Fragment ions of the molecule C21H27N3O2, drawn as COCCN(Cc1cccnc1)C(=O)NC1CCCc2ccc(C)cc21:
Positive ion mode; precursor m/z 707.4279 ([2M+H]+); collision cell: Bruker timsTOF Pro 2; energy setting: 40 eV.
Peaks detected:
92.049  25 <C6H6N+>
145.101  70 <C11H13+>
167.119  136 <C9H15N2O+>
210.125  42 <C10H16N3O2+>
354.219  1000 <C21H28N3O2+>
